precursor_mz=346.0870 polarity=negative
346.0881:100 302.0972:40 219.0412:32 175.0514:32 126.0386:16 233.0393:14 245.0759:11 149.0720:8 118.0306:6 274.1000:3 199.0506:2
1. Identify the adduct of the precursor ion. [M-H]-
2. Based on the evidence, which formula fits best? C16H17N3O4S
3. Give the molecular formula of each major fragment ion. 302.0972 C15H16N3O2S-; 233.0393 C11H9N2O2S-; 219.0412 C10H7N2O4-; 175.0514 C9H7N2O2-; 126.0386 C6H8NS-
4. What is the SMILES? c1(C(C)C)ncc(C(=O)Nc2ccc(C(=O)NCC(=O)O)cc2)s1
5. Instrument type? Bruker timsTOF Pro 2
6. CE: 20 eV
7. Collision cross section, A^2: 189.7
